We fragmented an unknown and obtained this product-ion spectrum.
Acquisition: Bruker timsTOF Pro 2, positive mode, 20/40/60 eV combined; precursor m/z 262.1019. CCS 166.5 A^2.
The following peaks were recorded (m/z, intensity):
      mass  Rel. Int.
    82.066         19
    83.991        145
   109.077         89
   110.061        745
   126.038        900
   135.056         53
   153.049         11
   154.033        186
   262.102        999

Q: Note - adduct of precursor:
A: [M+H]+
Q: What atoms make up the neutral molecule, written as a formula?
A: C13H15N3OS
Q: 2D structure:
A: CCCc1ncc(C(=O)Nc2ccnc(C)c2)s1
